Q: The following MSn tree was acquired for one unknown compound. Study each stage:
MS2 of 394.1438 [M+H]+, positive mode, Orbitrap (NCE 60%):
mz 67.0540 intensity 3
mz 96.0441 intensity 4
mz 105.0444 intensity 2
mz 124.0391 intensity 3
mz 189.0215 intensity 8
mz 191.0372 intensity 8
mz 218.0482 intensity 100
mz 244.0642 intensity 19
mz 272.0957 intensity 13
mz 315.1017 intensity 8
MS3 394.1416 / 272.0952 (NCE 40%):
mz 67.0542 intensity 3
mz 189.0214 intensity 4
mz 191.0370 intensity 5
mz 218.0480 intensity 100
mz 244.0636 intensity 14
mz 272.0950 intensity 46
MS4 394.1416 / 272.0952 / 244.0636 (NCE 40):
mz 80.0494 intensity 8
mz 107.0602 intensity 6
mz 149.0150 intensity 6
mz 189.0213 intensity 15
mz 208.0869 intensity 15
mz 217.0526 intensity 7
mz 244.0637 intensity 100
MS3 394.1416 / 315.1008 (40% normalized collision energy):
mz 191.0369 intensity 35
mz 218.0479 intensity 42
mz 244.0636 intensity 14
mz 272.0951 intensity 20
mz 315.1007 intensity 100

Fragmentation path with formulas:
C21H21ClN5O+, minus C6H6N2O gives C15H15ClN3+, minus C2H4 gives C13H11ClN3+
C21H21ClN5O+, minus C5H5N gives C16H16ClN4O+
1. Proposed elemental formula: C21H20ClN5O
2. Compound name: N-{1-[6-(2-chlorophenyl)pyridazin-3-yl]piperidin-4-yl}pyridine-2-carboxamide
3. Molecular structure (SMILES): O=C(NC1CCN(c2ccc(-c3ccccc3Cl)nn2)CC1)c1ccccn1
